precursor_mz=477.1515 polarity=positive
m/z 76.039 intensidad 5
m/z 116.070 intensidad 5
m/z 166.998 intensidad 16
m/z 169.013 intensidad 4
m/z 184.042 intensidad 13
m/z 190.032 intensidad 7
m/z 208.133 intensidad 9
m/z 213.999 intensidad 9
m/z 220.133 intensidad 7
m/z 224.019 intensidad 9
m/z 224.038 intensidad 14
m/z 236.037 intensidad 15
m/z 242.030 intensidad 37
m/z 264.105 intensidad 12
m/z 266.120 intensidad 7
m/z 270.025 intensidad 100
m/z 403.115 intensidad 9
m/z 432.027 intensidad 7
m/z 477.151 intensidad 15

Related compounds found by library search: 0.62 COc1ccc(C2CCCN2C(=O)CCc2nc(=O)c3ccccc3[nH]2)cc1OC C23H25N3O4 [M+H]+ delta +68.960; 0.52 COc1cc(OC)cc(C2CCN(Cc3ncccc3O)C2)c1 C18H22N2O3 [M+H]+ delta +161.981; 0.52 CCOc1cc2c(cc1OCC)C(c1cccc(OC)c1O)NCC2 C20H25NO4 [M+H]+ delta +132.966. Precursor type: [M+H]+. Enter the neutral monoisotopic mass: 476.1440. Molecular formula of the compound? C23H28N2O5S2. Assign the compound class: Carboxylic acids and derivatives / Amino acids, peptides, and analogues. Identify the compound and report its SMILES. CCOC(=O)C(CCc1ccccc1)NC1CSC(c2cccs2)CN(CC(=O)O)C1=O. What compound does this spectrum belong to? Temocapril. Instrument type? Orbitrap ID-X. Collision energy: 20% (normalized).
